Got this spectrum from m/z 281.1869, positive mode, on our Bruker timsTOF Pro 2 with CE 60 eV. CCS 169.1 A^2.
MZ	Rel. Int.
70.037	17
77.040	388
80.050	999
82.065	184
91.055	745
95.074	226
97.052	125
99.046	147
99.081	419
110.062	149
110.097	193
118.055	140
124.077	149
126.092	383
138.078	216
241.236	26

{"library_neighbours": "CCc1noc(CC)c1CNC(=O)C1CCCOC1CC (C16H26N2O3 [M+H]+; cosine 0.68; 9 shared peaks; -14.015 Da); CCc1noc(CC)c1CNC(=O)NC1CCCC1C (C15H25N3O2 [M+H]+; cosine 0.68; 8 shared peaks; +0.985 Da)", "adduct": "[M+H]+", "formula": "C15H24N2O3", "precursor_ion": "C15H25N2O3+", "smiles": "CCc1noc(CC)c1CNC(=O)C1CCCOC1C"}
